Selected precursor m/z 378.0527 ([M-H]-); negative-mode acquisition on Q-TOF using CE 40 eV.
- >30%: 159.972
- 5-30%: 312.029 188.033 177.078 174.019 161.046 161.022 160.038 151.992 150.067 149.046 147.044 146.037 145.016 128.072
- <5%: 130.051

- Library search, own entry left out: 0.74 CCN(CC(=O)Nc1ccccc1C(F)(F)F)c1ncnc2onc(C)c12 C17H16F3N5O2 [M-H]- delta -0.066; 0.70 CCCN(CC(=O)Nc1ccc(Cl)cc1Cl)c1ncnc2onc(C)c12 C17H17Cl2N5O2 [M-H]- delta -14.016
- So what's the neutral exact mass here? 379.0603
- Deduce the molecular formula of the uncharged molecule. C16H15Cl2N5O2
- Annotated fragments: 161.046 C7H5N4O-; 159.972 C6H4Cl2N-; 149.046 C6H5N4O-
- Deduced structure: CCN(CC(=O)Nc1c(Cl)cccc1Cl)c1ncnc2onc(C)c12
